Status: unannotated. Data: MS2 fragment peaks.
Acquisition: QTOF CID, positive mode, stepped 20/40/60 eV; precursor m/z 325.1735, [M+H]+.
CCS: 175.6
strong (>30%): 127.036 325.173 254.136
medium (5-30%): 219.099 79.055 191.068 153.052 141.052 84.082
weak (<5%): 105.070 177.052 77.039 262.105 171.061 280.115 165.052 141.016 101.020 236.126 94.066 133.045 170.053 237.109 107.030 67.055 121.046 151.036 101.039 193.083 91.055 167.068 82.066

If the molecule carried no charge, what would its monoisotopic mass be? 324.1649
What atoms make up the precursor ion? C17H23F2N2O2+
Assign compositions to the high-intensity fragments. 254.136 C14H18F2NO+; 219.099 C14H13F2+; 127.036 C7H5F2+
The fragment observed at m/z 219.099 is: C14H13F2+
How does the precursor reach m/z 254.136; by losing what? C3H5NO
Diagnostic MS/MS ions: 84.082 = tetrahydropyridinium (piperidine type)
Composition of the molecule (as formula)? C17H22F2N2O2
Equivalents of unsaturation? 7
Groups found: alcohol, urea, benzene ring, piperidine, pyrrolidine, aryl fluoride
Please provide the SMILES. CCNC(=O)N1C2CCC1CC(O)(Cc1ccc(F)cc1F)C2
What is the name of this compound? 3-[(2,4-difluorophenyl)methyl]-N-ethyl-3-hydroxy-8-azabicyclo[3.2.1]octane-8-carboxamide
